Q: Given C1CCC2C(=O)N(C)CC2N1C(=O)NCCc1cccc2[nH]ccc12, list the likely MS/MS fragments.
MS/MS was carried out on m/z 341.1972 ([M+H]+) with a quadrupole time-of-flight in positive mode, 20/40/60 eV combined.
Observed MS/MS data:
341.198:10[C19H25N4O2+] 187.087:3[C11H11N2O+] 181.098:33[C9H13N2O2+] 155.118:100[C8H15N2O+] 153.103:18[C8H13N2O+] 144.082:15[C10H10N+] 138.092:8[C8H12NO+] 126.092:7[C7H12NO+] 124.076:13[C7H10NO+] 111.056:4[C5H7N2O+] 96.082:8[C6H10N+] 96.045:3[C5H6NO+]
